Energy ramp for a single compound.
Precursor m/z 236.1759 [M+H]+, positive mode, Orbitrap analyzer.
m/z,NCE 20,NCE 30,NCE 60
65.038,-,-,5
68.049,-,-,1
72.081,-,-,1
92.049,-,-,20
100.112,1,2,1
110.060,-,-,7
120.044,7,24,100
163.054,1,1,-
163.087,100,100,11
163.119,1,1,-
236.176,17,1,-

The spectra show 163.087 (C9H11N2O+) as the strongest signal at low energy, with 120.044 (C7H6NO+) taking its place at high energy.
Identify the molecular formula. C13H21N3O
Compound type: Benzoic acids and derivatives
Substance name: Procainamide
Proposed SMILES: CCN(CC)CCNC(=O)c1ccc(N)cc1
